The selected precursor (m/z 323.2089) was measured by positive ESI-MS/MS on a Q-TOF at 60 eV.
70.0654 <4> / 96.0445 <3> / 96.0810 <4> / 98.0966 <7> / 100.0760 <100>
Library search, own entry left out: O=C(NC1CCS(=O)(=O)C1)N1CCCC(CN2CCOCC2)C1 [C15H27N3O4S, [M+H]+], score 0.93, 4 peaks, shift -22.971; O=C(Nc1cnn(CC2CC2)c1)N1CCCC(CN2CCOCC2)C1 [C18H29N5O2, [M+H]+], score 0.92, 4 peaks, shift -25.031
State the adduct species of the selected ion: [M+H]+
Enter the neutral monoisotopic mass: 322.2005
Best-fit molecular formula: C16H26N4O3
Give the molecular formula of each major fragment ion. 100.0760 C5H10NO+; 98.0966 C6H12N+; 96.0810 C6H10N+
Name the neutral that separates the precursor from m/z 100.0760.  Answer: C11H17N3O2
Which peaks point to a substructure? 100.0760 = methylene-morpholinium
SMILES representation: Cc1cc(CNC(=O)N2CCCC(CN3CCOCC3)C2)on1
